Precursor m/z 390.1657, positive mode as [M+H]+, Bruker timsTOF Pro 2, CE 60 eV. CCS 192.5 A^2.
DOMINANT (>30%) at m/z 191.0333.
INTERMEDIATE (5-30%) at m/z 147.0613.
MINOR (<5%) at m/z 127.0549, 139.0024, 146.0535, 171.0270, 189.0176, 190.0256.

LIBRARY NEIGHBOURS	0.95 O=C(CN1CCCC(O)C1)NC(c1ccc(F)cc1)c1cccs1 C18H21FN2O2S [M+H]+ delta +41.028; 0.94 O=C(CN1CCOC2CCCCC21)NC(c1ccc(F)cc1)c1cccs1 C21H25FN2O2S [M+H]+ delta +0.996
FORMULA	C20H24FN3O2S
SMILES	C(c1ccc(-c2cccc(F)c2)s1)N1CCN(C(=O)CCNC(C)=O)CC1
